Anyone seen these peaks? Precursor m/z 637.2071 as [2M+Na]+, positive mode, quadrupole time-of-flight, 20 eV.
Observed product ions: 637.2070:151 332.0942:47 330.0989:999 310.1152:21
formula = C15H18ClN3O2
